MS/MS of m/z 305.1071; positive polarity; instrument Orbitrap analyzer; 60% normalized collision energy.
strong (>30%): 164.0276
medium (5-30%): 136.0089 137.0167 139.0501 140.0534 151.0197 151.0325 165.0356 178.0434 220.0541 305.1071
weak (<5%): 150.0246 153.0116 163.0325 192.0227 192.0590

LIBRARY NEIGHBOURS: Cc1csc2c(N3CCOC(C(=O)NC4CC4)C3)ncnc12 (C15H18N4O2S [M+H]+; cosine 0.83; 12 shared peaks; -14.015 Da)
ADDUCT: [M+H]+
CANDIDATE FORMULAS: C12H10F2N8 (+0.6 ppm), C14H16N4O2S (+1.4 ppm), C9H19F3N4S2 (-1.6 ppm), C12H21N2O3PS (-4.0 ppm); 26 CHNOPSFCl formulas within 5 ppm
FORMULA: C14H16N4O2S
RDBE: 9
NAME: N-cyclopropyl-4-{[1,3]thiazolo[4,5-c]pyridin-2-yl}morpholine-2-carboxamide
SMILES: O=C(NC1CC1)C1CN(c2nc3cnccc3s2)CCO1
